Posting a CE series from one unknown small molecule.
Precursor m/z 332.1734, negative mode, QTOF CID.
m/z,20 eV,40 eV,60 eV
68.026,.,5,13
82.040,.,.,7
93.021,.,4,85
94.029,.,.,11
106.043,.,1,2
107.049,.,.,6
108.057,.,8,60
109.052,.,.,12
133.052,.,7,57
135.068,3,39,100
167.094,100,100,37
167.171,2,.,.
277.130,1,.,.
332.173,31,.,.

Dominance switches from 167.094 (C7H11N4O-) to 135.068 (C6H7N4-) across the collision energy range.
1. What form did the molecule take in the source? [M-H]-
2. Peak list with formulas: 167.094 C7H11N4O-; 135.068 C6H7N4-; 133.052 C6H5N4-; 109.052 C4H5N4-; 108.057 C5H6N3-; 94.029 C5H4NO-; 93.021 C3HN4-; 68.026 C2H2N3-
3. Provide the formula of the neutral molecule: C16H23N5O3
4. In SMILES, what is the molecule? [nH]1ncnc1C1CC(OC)CN1C(=O)Cc1c(CC)noc1CC
